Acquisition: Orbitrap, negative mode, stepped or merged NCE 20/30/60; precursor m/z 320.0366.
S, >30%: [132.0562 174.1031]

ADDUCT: [M+Cl]-
FORMULA: C12H15NO5S
